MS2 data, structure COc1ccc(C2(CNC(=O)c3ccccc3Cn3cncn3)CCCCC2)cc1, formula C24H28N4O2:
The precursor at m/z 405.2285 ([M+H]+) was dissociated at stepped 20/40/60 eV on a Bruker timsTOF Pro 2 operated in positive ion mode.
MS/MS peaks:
91.0542	3	C7H7+
116.0497	14	C8H6N+
121.0651	64	C8H9O+
134.0605	100	C8H8NO+
186.0667	6	C10H8N3O+
336.1965	48	C22H26NO2+
405.2289	29	C24H29N4O2+
